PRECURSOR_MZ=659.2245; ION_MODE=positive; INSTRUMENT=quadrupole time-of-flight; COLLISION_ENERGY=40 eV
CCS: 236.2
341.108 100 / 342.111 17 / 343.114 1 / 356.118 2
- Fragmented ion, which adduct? [2M+Na]+
- Neutral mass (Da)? 318.1180
- Give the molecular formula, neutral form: C17H16F2N2O2
